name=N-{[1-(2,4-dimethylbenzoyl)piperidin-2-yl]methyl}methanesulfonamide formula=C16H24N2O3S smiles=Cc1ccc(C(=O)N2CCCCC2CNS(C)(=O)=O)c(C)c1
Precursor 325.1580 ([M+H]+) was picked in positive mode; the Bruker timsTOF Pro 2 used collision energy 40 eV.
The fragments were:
133.065; 1.00 | 105.070; 0.41 | 79.054; 0.04 | 103.054; 0.03 | 230.154; 0.03 | 77.038; 0.03 | 243.060; 0.03
Collision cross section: 171.6
